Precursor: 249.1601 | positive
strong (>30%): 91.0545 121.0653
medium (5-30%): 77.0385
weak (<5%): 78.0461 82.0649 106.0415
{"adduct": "[M+H]+", "neutral_mass": "248.1525", "formula": "C14H20N2O2", "fragments": "121.0653 C8H9O+; 106.0415 C7H6O+; 91.0545 C7H7+; 78.0461 C6H6+; 77.0385 C6H5+", "smiles": "COc1cccc(CN2CCC(C(N)=O)CC2)c1", "instrument": "Bruker timsTOF Pro 2", "collision_energy": "40 eV", "ccs": "157.6"}
